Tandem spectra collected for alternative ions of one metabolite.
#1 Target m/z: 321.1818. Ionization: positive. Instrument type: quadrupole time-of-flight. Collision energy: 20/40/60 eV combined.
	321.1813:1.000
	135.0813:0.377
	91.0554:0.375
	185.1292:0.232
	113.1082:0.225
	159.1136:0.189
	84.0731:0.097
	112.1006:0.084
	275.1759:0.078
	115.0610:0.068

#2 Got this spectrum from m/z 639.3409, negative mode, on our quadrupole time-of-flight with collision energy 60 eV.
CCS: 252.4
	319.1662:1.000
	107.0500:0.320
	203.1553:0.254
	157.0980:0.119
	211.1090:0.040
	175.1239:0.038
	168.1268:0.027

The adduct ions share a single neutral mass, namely 320.1745 from 321.1818 as [M+H]+; 320.1741 from 639.3409 as [2M-H]-.
State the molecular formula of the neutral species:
C17H24N2O4
Note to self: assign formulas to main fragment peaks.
from the [2M-H]- precursor, 319.1662 C17H23N2O4-, 211.1090 C10H15N2O3-, 203.1553 C13H19N2-, 157.0980 C7H13N2O2-, 107.0500 C7H7O-
Proposed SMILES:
Cc1ccccc1OC(C)C(=O)N1CCN(C(C)C(=O)O)CC1
